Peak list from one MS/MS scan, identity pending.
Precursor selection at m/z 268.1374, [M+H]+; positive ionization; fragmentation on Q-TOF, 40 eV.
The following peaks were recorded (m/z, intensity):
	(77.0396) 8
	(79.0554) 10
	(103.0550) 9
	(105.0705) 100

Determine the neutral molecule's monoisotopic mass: 267.1293
Identify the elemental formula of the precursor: C14H22NO2S+
Which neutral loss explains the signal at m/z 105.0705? C6H13NO2S
Is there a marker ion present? 77.0396 = phenyl
What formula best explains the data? C14H21NO2S
Structure, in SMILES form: CCCNC(=O)C(C)S(=O)Cc1cccc(C)c1
Library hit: 2-[(3-methylphenyl)methanesulfinyl]-N-propylpropanamide
